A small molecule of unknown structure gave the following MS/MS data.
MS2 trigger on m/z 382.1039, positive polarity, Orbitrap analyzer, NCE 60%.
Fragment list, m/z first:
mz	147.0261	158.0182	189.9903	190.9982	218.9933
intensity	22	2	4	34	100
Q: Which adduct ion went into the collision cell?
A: [M+H]+
Q: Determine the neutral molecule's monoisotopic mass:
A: 381.0970
Q: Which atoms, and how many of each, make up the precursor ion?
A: C20H20N3OS2+
Q: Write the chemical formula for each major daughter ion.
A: 218.9933 C11H7OS2+; 190.9982 C10H7S2+; 189.9903 C10H6S2+
Q: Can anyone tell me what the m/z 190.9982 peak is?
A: C10H7S2+
Q: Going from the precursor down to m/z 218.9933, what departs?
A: C9H13N3
Q: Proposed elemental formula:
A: C20H19N3OS2
Q: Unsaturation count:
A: 13
Q: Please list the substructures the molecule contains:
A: amide; aniline nitrogen; pyridine; piperazine; thiophene
Q: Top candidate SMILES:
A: O=C(c1cc2c(s1)-c1ccsc1CC2)N1CCN(c2ccccn2)CC1
Q: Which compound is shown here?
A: 4,5-dihydrothieno[2,3-e][1]benzothiophen-2-yl[4-(2-pyridyl)piperazino]methanone
